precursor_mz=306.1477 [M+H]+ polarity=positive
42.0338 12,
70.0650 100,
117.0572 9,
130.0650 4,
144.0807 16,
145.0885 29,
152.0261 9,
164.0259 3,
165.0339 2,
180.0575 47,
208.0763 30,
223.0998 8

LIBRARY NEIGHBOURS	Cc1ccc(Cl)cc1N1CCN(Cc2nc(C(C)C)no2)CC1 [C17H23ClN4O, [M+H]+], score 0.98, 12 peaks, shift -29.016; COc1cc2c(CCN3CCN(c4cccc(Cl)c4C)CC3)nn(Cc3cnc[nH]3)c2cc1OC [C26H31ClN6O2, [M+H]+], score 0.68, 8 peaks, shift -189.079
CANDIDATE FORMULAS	C15H19F4NO (+0.5 ppm), C15H20ClN5 (-1.0 ppm), C9H21F2N3O6 (+1.9 ppm), C20H19NO2 (-3.8 ppm), C11H21FN5O2P (-4.1 ppm); 14 CHNOPSFCl formulas within 5 ppm
FORMULA	C15H20ClN5
FRAGMENTS	208.0763 C11H13ClN2+, 180.0575 C10H11ClN+, 152.0261 C8H7ClN+, 145.0885 C10H11N+, 144.0807 C10H10N+, 117.0572 C8H7N+, 70.0650 C4H8N+, 42.0338 C2H4N+
SMILES	Cc1ccc(Cl)cc1N1CCN(Cc2nncn2C)CC1
INSTRUMENT	Orbitrap ID-X
COLLISION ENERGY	NCE 60%
